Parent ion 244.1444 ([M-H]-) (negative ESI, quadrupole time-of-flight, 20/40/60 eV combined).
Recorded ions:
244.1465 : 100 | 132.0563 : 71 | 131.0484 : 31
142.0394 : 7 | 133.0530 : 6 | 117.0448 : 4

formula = C14H19N3O
smiles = CC1OCCC1CCNc1nc2ccccc2[nH]1
